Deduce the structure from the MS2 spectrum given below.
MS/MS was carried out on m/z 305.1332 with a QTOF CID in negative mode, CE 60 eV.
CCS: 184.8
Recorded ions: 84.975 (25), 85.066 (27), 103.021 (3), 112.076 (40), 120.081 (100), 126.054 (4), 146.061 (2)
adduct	[M-H]-
precursor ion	C16H21N2O2S-
formula	C16H22N2O2S
rdbe	7
smiles	Cc1cccc(NC(=O)C2CSCN2C(=O)C(C)C)c1C
